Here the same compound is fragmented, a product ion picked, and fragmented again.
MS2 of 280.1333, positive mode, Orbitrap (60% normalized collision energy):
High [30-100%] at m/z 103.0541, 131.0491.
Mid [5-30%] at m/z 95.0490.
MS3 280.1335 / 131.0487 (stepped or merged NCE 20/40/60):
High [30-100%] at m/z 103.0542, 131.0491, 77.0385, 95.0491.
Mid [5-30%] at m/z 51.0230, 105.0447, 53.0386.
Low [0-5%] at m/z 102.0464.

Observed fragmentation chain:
C18H18NO2+, minus C9H11NO gives C9H7O+
{"adduct": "[M+H-H2O]+", "formula": "C18H19NO3", "smiles": "COc1ccc(C(O)CNC(=O)C=Cc2ccccc2)cc1", "name": "(-)-aegeline", "reported_from": "Aegle marmelos, Zanthoxylum coriaceum, Zanthoxylum acuminatum"}
